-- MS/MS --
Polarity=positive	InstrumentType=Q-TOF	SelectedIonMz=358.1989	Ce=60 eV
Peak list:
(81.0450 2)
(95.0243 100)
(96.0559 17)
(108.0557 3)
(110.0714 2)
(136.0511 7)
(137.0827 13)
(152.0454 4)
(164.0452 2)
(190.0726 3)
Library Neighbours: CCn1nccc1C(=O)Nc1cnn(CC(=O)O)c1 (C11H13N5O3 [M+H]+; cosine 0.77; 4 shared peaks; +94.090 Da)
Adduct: [M+H]+
Candidate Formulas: C17H23N7O2 (+0.8 ppm), C11H29Cl2N9 (-1.9 ppm), C22H25F2NO (+3.4 ppm), C16H30ClF2NO3 (+9.5 ppm); 43 CHNOPSFCl formulas within 10 ppm
Formula: C17H23N7O2
Fragments: 137.0827 C6H9N4+, 96.0559 C4H6N3+, 95.0243 C4H3N2O+
Smiles: CNC(=O)C1Cn2c(C)nnc2CN1C(=O)c1ccnn1C1CCCC1
